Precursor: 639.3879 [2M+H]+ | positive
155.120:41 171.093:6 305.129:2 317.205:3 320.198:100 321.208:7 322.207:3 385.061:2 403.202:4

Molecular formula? C17H25N3O3
Substructures: amide, lactam, methoxy, tertiary amine, benzene ring
Please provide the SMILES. COc1cccc(NC(=O)CCN(C)C2CCC(=O)N(C)C2)c1
Identify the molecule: N-(3-methoxyphenyl)-3-[methyl(1-methyl-6-oxopiperidin-3-yl)amino]propanamide
Instrument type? Bruker timsTOF Pro 2
Energy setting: 40 eV
Collision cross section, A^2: 236.7
